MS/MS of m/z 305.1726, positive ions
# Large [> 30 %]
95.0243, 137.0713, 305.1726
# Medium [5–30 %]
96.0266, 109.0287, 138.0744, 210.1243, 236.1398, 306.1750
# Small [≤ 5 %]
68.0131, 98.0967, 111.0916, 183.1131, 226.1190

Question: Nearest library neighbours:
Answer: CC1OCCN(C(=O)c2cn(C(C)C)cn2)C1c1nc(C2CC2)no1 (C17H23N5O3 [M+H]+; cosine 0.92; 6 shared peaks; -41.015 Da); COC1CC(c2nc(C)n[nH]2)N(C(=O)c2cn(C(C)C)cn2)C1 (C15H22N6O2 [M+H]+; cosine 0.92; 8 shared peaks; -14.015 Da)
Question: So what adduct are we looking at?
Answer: [M+H]+
Question: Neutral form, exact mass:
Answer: 304.1648
Question: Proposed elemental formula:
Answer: C14H20N6O2
Question: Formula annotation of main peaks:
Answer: 210.1243 C10H16N3O2+, 137.0713 C7H9N2O+, 95.0243 C4H3N2O+
Question: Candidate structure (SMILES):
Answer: COC1CC(c2ncn[nH]2)N(C(=O)c2cn(C(C)C)cn2)C1
Question: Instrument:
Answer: Bruker timsTOF Pro 2
Question: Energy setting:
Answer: stepped 20/40/60 eV
Question: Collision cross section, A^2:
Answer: 172.4
